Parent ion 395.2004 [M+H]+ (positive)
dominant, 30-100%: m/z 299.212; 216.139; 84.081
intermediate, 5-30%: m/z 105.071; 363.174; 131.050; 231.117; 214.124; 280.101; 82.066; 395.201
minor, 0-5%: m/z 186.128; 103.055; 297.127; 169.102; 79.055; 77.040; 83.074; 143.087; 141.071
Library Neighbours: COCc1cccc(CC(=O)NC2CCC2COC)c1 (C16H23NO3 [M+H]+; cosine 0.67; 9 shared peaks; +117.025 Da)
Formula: C20H30N2O4S
Smiles: COCc1cccc(CC(=O)N2CCCC(S(=O)(=O)NC3CCCC3)C2)c1
Instrument: Bruker timsTOF Pro 2
Collision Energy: 20/40/60 eV combined
Ccs: 196.4
